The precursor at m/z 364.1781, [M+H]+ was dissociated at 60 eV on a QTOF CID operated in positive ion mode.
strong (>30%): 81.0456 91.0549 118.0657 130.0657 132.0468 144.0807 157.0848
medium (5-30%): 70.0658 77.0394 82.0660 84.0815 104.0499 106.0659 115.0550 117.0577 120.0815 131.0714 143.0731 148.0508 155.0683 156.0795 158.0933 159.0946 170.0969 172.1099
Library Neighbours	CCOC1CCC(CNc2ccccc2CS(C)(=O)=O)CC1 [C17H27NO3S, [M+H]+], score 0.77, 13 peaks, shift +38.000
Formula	C20H21N5O2
Fragments	144.0807 C10H10N+; 132.0468 C8H6NO+; 130.0657 C9H8N+; 118.0657 C8H8N+; 91.0549 C7H7+
Rdbe	13
Smiles	O=C(c1cc(Cn2cccn2)on1)N1CC2CCCN2Cc2ccccc21
